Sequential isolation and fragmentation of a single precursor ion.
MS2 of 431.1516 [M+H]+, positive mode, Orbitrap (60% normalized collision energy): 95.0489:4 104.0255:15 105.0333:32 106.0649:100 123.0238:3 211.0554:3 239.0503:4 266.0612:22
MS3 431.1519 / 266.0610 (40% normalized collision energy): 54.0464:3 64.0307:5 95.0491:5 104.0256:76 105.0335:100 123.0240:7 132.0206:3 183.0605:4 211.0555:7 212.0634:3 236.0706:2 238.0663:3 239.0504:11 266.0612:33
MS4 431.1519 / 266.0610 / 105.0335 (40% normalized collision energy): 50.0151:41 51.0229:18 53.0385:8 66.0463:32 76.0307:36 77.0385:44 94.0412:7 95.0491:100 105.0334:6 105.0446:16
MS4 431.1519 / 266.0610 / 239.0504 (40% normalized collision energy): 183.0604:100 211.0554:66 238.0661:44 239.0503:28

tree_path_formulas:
C24H20FN4O3+, minus C8H11N3O gives C16H9FNO2+, minus C9H4FNO gives C7H5O+
C24H20FN4O3+, minus C8H11N3O gives C16H9FNO2+, minus CHN gives C15H8FO2+
What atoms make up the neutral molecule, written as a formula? C24H19FN4O3
Please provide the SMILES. NC(=O)Nc1ccc(CNC(=O)c2ccccc2-c2ncc(-c3ccc(F)cc3)o2)cc1
